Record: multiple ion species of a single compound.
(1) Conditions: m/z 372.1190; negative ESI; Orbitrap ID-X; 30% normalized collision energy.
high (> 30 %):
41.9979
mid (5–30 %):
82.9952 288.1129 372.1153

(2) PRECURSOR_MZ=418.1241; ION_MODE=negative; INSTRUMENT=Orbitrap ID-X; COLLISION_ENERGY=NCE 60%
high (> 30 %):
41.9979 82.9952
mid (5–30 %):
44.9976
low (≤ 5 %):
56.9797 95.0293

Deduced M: 373.1263 from 372.1190 as [M-H]-, 373.1259 from 418.1241 as [M+HCOO]-.
Formula	C19H20FN3O2S
Fragments	from the [M+HCOO]- precursor, 41.9979 CNO-
Smiles	O=C(NC1CC2CC1N(C(=O)NCc1cccc(F)c1)C2)c1cccs1
Name	N-[(3-FLUOROPHENYL)METHYL]-6-(THIOPHENE-2-AMIDO)-2-AZABICYCLO[2.2.1]HEPTANE-2-CARBOXAMIDE
